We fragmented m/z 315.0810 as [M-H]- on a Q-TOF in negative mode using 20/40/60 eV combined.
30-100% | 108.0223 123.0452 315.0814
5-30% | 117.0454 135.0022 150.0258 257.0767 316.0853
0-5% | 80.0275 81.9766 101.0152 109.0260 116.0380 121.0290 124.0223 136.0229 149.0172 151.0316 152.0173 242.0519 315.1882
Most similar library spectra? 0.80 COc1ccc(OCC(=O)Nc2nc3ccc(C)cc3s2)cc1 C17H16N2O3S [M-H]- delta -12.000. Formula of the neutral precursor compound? C16H16N2O3S. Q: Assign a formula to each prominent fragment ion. 257.0767 C14H13N2OS-, 150.0258 C7H6N2S-, 135.0022 C6H3N2S-, 123.0452 C7H7O2-, 108.0223 C6H4O2-. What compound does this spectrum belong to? N-(3-cyano-5-ethylthiophen-2-yl)-2-(3-methoxyphenoxy)acetamide. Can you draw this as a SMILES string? CCc1cc(C#N)c(NC(=O)COc2cccc(OC)c2)s1.
